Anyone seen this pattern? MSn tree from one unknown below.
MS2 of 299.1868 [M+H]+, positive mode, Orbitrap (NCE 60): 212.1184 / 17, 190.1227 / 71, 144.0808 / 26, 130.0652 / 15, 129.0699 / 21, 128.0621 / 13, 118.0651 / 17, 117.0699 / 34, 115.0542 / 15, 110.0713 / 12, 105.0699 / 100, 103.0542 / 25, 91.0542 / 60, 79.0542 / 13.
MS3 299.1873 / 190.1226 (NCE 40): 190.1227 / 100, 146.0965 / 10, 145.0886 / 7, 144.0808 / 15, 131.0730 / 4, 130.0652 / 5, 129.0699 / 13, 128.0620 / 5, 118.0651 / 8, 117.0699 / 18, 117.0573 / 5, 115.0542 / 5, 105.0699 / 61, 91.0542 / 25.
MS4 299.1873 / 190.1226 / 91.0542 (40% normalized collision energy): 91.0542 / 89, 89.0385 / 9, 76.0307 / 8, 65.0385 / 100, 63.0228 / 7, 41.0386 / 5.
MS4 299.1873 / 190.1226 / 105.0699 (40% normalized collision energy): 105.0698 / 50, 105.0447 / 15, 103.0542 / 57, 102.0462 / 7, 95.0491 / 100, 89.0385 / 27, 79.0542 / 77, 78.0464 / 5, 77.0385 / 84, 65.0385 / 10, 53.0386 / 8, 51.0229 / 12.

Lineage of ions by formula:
C17H23N4O+, minus C5H7N3 gives C12H16NO+, minus C5H9NO gives C7H7+
C17H23N4O+, minus C5H7N3 gives C12H16NO+, minus C4H7NO gives C8H9+
1. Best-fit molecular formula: C17H22N4O
2. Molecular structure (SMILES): Cc1cc(NC(CN2CCOCC2)c2ccccc2)ncn1
